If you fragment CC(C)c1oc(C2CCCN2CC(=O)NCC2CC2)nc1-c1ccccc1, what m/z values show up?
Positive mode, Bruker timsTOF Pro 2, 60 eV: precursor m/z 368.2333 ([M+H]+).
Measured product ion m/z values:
> 30 %: 82.065 [C5H8N+]
5–30 %: 84.081 [C5H10N+] 181.134 [C10H17N2O+]
≤ 5 %: 80.050 [C5H6N+] 110.061 [C6H8NO+] 127.087 [C6H11N2O+] 128.063 143.085 160.112 [C11H14N+] 240.138 [C16H18NO+]
